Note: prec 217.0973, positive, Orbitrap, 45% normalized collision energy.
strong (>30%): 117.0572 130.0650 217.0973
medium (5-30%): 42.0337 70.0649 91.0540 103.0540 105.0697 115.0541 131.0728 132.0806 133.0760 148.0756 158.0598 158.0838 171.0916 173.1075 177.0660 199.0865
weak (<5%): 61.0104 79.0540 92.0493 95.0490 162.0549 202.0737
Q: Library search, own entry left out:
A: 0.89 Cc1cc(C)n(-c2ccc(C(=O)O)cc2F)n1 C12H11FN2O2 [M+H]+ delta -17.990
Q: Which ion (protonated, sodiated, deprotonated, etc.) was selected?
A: [M+H]+
Q: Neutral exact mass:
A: 216.0899
Q: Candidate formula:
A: C12H12N2O2
Q: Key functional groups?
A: carboxylic acid; benzene ring; pyrazole
Q: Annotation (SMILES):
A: Cc1cc(C)n(-c2ccc(C(=O)O)cc2)n1
Q: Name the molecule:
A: 4-(3,5-dimethyl-1H-pyrazol-1-yl)benzoic acid
